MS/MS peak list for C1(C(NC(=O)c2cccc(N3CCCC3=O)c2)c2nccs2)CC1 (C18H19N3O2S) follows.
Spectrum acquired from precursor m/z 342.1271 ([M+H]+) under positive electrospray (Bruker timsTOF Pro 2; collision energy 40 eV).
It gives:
Dominant: 136.022 [C7H6NS+] / 138.038 [C7H8NS+] / 188.071 [C11H10NO2+] | Intermediate: 123.014 [C6H5NS+] / 160.076 [C10H10NO+] | Minor: 98.006 [C4H4NS+] / 105.057 [C7H7N+] / 111.027
